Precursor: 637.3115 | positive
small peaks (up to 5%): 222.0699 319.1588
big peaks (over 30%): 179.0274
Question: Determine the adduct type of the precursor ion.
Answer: [2M+H]+
Question: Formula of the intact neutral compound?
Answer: C16H22N4OS
Question: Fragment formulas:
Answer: 179.0274 C8H7N2OS+
Question: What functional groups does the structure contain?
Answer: amide; tertiary amine; piperazine; thiophene; pyrazole
Question: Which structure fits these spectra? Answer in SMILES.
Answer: Cc1nn(C)c2sc(C(=O)N3CCN(CC4CC4)CC3)cc12
Question: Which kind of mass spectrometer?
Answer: Bruker timsTOF Pro 2
Question: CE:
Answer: 60 eV
Question: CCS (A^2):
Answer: 257.7
